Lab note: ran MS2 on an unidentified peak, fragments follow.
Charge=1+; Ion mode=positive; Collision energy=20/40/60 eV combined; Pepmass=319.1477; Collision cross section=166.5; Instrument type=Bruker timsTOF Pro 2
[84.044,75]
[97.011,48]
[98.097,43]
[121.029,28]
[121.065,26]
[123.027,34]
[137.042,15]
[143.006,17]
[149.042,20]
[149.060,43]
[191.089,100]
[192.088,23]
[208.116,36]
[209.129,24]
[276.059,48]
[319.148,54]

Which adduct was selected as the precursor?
[M+H]+
Composition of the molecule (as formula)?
C17H22N2O2S
What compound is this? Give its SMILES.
O=C1CCC(C(=O)N2CCCCCC2C=Cc2cccs2)N1
